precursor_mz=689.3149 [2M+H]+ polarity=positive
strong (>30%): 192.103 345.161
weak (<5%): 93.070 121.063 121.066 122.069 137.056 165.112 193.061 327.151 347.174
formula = C19H21FN2O3
precursor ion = C38H43F2N4O6+
fragments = 345.161 C19H22FN2O3+
rdbe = 10
groups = amide, benzene ring, aryl fluoride
smiles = CCNC(=O)COc1cccc(CNC(=O)c2cc(C)ccc2F)c1
instrument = Bruker timsTOF Pro 2
collision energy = 40 eV
ccs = 245.0
